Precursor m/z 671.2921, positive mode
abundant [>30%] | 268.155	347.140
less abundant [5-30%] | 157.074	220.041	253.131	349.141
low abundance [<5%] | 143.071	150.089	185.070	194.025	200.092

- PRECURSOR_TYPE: [2M+Na]+
- Which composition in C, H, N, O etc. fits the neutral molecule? C16H24N2O3S
- Proposed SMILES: CC(NC(=O)CC(C)C1CC1)c1ccccc1NS(C)(=O)=O
- Instrument: Bruker timsTOF Pro 2
- Collision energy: 60 eV
- Collision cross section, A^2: 251.8
